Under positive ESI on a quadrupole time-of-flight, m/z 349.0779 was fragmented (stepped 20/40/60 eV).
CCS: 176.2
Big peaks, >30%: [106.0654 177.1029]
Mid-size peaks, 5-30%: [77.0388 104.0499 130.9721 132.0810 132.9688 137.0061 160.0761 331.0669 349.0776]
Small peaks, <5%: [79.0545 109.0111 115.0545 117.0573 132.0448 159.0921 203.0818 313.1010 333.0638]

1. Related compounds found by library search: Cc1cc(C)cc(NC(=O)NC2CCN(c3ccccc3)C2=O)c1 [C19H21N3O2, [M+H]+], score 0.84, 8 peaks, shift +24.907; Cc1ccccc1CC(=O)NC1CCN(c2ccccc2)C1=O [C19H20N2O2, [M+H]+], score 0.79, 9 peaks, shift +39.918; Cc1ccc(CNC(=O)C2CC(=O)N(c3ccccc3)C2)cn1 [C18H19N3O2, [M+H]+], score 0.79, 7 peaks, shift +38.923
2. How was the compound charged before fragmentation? [M+H]+
3. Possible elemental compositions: C17H17ClN2O2S (+2.0 ppm), C10H19F2N2O5PS (-4.1 ppm), C8H16ClF2N6O3P (+8.1 ppm); 116 CHNOPSFCl formulas within 10 ppm
4. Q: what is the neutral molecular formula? C17H17ClN2O2S
5. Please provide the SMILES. Clc1ccc(CCC(=O)NC2CCN(c3ccccc3)C2=O)s1
